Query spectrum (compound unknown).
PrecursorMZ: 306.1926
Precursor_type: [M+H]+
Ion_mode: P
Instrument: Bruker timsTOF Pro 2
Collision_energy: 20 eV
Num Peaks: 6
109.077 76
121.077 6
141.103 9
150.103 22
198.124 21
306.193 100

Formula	C15H23N5O2
Groups	amide; lactam; tertiary amine; imidazole
Smiles	Cn1cnc2c1CCN(CC(=O)NC1CCCCNC1=O)C2
